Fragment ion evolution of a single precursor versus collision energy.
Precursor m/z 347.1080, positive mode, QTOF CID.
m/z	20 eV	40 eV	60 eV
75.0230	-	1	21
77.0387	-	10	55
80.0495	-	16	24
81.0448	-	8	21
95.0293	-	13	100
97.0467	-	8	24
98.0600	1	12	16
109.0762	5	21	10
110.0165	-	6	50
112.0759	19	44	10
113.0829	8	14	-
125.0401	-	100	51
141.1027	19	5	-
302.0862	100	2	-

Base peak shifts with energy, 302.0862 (C13H17FNO4S+) first, then 95.0293 (C6H4F+) at the top of the ramp.
Ion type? [M+H]+
Dominant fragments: 302.0862 C13H17FNO4S+, 141.1027 C7H13N2O+, 125.0401 C7H6FO+, 112.0759 C6H10NO+, 110.0165 C6H3FO+, 109.0762 C6H9N2+, 98.0600 C5H8NO+, 95.0293 C6H4F+
Formula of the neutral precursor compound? C14H19FN2O5S
Any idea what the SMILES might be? COCC1(C(N)=O)CCCN1S(=O)(=O)c1ccc(F)c(OC)c1
